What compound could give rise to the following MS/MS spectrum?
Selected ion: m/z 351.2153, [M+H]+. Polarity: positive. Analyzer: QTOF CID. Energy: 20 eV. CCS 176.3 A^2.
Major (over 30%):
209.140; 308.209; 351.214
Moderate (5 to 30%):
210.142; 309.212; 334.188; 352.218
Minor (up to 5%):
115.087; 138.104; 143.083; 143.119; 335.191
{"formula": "C16H26N6O3", "name": "[(2R)-1-{2-[2-(dimethylamino)pyrimidin-4-yl]morpholin-4-yl}-1-oxopentan-2-yl]urea", "smiles": "CCCC(NC(N)=O)C(=O)N1CCOC(c2ccnc(N(C)C)n2)C1"}
